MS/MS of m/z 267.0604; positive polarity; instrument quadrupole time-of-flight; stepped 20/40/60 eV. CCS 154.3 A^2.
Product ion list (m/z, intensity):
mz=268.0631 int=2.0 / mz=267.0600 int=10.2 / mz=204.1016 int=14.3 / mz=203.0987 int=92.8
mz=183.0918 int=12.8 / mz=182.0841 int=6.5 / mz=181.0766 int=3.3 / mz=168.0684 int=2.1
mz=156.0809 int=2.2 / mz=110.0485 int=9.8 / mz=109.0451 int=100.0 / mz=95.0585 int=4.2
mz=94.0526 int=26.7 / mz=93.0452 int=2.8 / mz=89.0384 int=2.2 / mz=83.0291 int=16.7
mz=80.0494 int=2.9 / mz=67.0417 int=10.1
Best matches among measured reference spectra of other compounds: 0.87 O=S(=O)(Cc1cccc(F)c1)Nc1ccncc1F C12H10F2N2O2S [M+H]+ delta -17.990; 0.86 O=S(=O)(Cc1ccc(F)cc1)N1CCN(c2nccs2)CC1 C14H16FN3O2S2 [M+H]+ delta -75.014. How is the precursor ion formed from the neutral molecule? [M+H]+. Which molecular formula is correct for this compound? C12H11FN2O2S. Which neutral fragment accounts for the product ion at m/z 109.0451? C5H6N2O2S. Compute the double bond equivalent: 8. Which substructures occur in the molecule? sulfonamide, benzene ring, pyridine, aryl fluoride. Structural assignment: O=S(=O)(Cc1ccc(F)cc1)Nc1cccnc1. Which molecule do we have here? 1-(4-fluorophenyl)-N-(pyridin-3-yl)methanesulfonamide.
